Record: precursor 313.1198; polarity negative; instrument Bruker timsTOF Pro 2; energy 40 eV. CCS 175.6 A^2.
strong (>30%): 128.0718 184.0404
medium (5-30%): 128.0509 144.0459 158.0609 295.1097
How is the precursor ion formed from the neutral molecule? [M-H]-. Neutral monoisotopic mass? 314.1267. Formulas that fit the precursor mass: C17H18N2O4 (+1.3 ppm), C15H23O5P (-3.9 ppm), C17H21ClF2O (+6.9 ppm); 48 CHNOPSFCl formulas within 10 ppm. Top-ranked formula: C17H18N2O4. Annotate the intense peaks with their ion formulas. 184.0404 C11H6NO2-, 158.0609 C10H8NO-, 144.0459 C9H6NO-, 128.0718 C6H10NO2-, 128.0509 C9H6N-. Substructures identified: carboxylic acid; amide; benzene ring; pyridine; piperidine. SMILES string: O=C(O)C1CCCCN1C(=O)Cn1ccc(=O)c2ccccc21.
